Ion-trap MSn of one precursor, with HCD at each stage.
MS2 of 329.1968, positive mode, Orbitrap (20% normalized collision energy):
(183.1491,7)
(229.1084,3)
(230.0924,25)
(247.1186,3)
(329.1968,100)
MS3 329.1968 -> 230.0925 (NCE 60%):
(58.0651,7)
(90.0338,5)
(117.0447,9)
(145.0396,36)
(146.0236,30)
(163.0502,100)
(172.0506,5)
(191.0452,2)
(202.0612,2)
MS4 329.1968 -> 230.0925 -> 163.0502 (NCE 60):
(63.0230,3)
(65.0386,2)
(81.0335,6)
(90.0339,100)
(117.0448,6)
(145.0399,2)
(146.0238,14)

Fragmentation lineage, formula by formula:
C18H25N4O2+ -(C6H13N)-> C12H12N3O2+
- How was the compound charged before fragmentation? [M+H]+
- Elemental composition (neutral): C18H24N4O2
- So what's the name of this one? N-[3-(cyclohexylamino)propyl]-4-oxo-3,4-dihydroquinazoline-2-carboxamide
- What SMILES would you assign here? O=C(NCCCNC1CCCCC1)c1nc(=O)c2ccccc2[nH]1
